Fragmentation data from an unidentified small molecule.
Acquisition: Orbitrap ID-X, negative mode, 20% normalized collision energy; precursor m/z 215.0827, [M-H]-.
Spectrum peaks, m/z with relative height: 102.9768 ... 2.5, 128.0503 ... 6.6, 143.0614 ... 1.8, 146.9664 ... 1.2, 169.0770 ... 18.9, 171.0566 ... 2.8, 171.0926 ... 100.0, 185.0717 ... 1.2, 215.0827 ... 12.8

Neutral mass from [M-H]-: 215.0827 + 1.0073 = 216.0900 Da.
5 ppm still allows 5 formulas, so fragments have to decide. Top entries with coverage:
C12H12N2O2 +0.5 ppm, 97%
C7H13ClN6 +4.4 ppm, 2%
C9H13FN2O3 -4.8 ppm, 2%
Peak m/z 171.0926 is consistent with C11H11N2-, a subformula of C12H12N2O2 but not of C7H13ClN6.
best_formula=C12H12N2O2 ppm_error=+0.5 rdbe=8
Formulas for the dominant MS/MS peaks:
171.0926 C11H11N2-, loss of carbon dioxide (CO2)
169.0770 C11H9N2-, loss of formic acid (or H2O + CO) (CH2O2)
128.0503 C9H6N-, loss of C3H5NO2
Formula C12H12N2O2 - structure CN(C)c1cc(C(=O)O)c2ccccc2n1.
